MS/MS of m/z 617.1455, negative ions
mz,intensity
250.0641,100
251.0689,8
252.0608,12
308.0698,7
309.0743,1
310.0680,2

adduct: [2M-H]-
neutral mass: 309.0768
formula: C15H16ClNO4
fragments: 308.0698 C15H15ClNO4-, 250.0641 C13H13ClNO2-
smiles: O=C(O)COc1ccc(NC(=O)CC2C=CCC2)cc1Cl
instrument: Bruker timsTOF Pro 2
collision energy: 40 eV
ccs: 288.8
